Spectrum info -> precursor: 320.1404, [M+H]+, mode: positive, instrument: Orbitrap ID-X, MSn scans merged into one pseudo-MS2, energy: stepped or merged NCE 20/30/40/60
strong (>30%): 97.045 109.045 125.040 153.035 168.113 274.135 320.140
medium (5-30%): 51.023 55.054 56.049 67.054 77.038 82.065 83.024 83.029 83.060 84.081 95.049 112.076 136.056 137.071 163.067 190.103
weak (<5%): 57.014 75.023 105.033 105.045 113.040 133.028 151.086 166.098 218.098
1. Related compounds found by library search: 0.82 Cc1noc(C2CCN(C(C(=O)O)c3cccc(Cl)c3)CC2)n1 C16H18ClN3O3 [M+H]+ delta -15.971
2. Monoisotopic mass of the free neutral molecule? 319.1332
3. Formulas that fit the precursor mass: C16H18FN3O3 (-0.3 ppm), C18H22ClNO2 (-2.5 ppm), C9H15F2N9O2 (+4.5 ppm); 21 CHNOPSFCl formulas within 5 ppm
4. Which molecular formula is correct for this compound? C16H18FN3O3
5. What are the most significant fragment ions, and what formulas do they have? 274.135 C15H17FN3O+; 168.113 C8H14N3O+; 125.040 C7H6FO+; 109.045 C7H6F+; 97.045 C6H6F+
6. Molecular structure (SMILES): C1CN(C(C(=O)O)c2ccccc2F)CCC1c1nc(C)no1
